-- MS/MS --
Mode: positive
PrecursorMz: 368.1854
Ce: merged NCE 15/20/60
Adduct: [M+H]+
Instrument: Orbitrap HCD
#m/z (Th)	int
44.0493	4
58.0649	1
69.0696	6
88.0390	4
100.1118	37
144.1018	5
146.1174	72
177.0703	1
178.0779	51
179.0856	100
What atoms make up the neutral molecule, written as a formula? C22H25NO4. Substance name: Fmoc-N-Me-Ile-OH. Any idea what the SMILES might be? CCC(C)C(C(=O)O)N(C)C(=O)OCC1c2ccccc2-c2ccccc21.
